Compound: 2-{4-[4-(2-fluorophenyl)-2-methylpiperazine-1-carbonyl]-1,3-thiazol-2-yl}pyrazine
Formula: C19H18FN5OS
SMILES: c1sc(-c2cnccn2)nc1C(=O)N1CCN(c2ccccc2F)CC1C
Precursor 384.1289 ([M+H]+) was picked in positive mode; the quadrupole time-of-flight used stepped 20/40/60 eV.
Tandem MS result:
<mass>79.0305 123.0021 135.0020 152.0879 162.0129 189.0234 190.0085 193.1139 208.0181 233.0498 247.0652 273.0810 327.0722 341.0879 384.1294</mass>
<h>0.03 0.05 0.06 0.03 0.24 0.31 1.00 0.03 0.03 0.53 0.07 0.07 0.24 0.08 0.86</h>
<ann>"" "" "" "C9H11FN+" "" "C8H5N4S+" "C8H4N3OS+" "C11H14FN2+" "" "C10H9N4OS+" "C11H11N4OS+" "C13H13N4OS+" "C16H12FN4OS+" "C17H14FN4OS+" "C19H19FN5OS+"</ann>
